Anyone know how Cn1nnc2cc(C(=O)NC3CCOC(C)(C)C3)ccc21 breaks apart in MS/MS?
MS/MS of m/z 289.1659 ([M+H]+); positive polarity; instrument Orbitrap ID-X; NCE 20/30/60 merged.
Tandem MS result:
+++ [above 30% of base peak]: 289.166 / 177.077 / 160.051 / 132.044 / 95.085
++ [5-30%]: 106.065 / 104.049 / 69.070
